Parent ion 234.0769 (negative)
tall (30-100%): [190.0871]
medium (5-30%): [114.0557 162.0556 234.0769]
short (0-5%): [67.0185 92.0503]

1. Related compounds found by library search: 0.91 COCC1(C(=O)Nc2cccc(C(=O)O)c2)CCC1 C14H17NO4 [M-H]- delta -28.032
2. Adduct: [M-H]-
3. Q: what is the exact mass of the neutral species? 235.0845
4. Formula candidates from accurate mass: C12H13NO4 (-1.2 ppm), C7H14ClN5O2 (+2.4 ppm), C6H14N5O3P (+3.2 ppm), C7H13F4NO3 (+4.3 ppm), C13H14FNS (+4.6 ppm); 6 CHNOPSFCl formulas within 5 ppm
5. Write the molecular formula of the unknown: C12H13NO4
6. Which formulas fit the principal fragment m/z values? 190.0871 C11H12NO2-, 162.0556 C9H8NO2-, 114.0557 C5H8NO2-
7. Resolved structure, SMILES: O=C(O)c1cccc(NC(=O)C2CCCO2)c1
8. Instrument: Orbitrap ID-X
9. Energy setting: 30% (normalized)
